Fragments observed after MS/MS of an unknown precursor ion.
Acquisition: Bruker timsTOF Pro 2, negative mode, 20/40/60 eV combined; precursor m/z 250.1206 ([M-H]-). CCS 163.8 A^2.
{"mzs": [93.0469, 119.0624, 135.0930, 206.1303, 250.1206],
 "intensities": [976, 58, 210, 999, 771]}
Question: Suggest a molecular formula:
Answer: C12H17N3O3
Question: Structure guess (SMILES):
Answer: CC(C)Nc1ncccc1C(=O)NC(C)C(=O)O
Question: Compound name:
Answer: 2-({2-[(propan-2-yl)amino]pyridin-3-yl}formamido)propanoic acid
